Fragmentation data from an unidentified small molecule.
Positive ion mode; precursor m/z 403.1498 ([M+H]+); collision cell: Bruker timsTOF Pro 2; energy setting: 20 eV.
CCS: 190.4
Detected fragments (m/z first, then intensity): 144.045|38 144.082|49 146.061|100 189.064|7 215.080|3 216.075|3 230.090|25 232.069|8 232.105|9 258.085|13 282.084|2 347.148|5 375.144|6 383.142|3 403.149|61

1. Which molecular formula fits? C19H17F3N6O
2. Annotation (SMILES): n1nc(C(=O)N2CCN(c3ccc(C(F)(F)F)cn3)CC2)cn1-c1ccccc1
